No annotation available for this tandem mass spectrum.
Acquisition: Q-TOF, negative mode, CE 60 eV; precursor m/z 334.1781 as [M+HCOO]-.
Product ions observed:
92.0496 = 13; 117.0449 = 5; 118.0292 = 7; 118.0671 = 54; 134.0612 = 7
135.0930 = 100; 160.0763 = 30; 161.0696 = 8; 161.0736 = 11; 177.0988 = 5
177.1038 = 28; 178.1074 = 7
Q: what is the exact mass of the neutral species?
289.1790
Which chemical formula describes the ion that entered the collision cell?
C17H24N3O4-
Fragment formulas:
160.0763 C10H10NO-, 135.0930 C8H11N2-, 118.0671 C8H8N-
The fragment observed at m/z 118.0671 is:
C8H8N-
How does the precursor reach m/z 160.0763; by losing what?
C7H14N2O3
Elemental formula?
C16H23N3O2
How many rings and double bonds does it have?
7
Functional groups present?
amide; urea; benzene ring
Which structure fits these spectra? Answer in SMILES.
CC(=O)Nc1cccc(C(C)NC(=O)NCC2CCC2)c1
